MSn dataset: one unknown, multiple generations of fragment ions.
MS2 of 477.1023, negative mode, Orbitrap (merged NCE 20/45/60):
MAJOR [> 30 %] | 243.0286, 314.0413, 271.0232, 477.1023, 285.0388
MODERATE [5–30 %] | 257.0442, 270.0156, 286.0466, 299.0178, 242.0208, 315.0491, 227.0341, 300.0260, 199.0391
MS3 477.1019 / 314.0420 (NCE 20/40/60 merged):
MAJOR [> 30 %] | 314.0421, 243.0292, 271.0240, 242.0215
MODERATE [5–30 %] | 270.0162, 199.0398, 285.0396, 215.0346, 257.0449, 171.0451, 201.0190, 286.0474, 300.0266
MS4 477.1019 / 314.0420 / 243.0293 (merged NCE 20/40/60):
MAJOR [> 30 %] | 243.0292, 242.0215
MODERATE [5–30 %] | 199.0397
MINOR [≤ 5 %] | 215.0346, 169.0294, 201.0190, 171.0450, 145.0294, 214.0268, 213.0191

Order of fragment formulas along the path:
C22H21O12-, minus C6H11O5 gives C16H10O7-
{"adduct": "[M-H]-", "formula": "C22H22O12", "np_class": "Shikimates and Phenylpropanoids > Flavonoids > Flavonols", "smiles": "COc1cc(-c2oc3cc(O)cc(O)c3c(=O)c2OC2OC(CO)C(O)C(O)C2O)ccc1O", "name": "Isorhamnetin 3-galactoside", "reported_from": "Ginkgo biloba, Brassica rapa, Anthyllis onobrychoides and 65 more"}
